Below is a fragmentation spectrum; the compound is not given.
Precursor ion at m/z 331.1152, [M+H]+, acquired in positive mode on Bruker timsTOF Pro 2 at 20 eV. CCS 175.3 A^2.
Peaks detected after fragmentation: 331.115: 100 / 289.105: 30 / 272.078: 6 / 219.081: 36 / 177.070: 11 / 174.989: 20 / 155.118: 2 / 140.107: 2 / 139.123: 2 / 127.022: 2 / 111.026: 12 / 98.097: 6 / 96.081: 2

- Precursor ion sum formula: C14H23N2O3S2+
- Fragment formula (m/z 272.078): C12H18NO2S2+
- What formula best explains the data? C14H22N2O3S2
- Write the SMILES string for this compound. CC(=O)N1CCC(CNS(=O)(=O)c2cc(C)c(C)s2)CC1
